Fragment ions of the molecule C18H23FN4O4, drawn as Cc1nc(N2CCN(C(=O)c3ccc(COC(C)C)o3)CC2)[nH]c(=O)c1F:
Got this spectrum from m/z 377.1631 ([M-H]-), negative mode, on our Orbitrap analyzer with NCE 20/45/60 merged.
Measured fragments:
41.9981 <44.4>
65.9980 <4.2>
67.0296 <10.1>
166.0411 <2.0>
168.0573 <34.2>
182.0816 <3.0>
194.0730 <21.7>
377.1628 <100.0>
